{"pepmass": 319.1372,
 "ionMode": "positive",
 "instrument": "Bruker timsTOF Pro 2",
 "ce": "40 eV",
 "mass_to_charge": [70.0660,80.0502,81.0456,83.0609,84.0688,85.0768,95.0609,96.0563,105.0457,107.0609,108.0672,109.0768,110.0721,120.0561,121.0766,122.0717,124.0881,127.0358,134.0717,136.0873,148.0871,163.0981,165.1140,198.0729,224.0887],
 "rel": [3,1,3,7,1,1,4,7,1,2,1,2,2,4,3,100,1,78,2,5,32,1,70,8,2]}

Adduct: [M+H]+
Neutral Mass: 318.1292
Candidate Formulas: C11H14N10O2 (-0.6 ppm), C8H18ClF3N8 (+1.3 ppm), C16H16F2N4O (+2.2 ppm), C9H19N8O3P (-5.8 ppm); 47 CHNOPSFCl formulas within 10 ppm
Formula: C16H16F2N4O
Precursor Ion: C16H17F2N4O+
Fragments: 198.0729 C10H10F2NO+; 165.1140 C8H13N4+; 148.0871 C8H10N3+; 136.0873 C7H10N3+; 127.0358 C7H5F2+; 122.0717 C6H8N3+; 95.0609 C5H7N2+; 83.0609 C4H7N2+
Smiles: O=C(Cc1ccc(F)c(F)c1)N1CCN(c2cccnn2)CC1
